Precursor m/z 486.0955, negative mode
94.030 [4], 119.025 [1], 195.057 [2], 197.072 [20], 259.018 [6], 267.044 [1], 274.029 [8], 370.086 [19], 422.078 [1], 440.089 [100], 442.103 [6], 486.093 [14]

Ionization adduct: [M+HCOO]-. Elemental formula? C19H18F3N3O4S. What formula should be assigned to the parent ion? C20H19F3N3O6S-. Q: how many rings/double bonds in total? 11. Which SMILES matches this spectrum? O=S(=O)(c1cnc2onc(-c3ccccc3)c2c1)N1CCC(C(O)C(F)(F)F)CC1. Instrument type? Bruker timsTOF Pro 2. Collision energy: stepped 20/40/60 eV. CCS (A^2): 197.1.
